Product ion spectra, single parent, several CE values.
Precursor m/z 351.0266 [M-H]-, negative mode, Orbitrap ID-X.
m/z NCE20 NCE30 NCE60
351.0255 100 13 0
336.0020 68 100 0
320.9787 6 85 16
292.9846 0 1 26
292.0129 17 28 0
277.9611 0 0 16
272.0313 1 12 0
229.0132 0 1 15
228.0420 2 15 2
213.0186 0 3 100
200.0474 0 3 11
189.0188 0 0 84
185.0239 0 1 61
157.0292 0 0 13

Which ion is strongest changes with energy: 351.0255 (C16H12ClO7-) at the low end, 213.0186 (C12H5O4-) at the high end.
fragments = 336.0020 C15H9ClO7-; 320.9787 C14H6ClO7-; 292.9846 C13H6ClO6-; 292.0129 C14H9ClO5-; 272.0313 C14H8O6-; 229.0132 C12H5O5-; 228.0420 C13H8O4-; 213.0186 C12H5O4-
formula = C16H13ClO7
class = Phenylpropanoids and polyketides > Isocoumarins and derivatives
np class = Shikimates and Phenylpropanoids > Coumarins
smiles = c12oc(=O)c3c(O)cc(OC)cc3c1C(C)(O)C(Cl)=C(OC)C2=O
name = (1R)-2-chloro-1,7-dihydroxy-3,9-dimethoxy-1-methylbenzo[c]chromene-4,6-dione
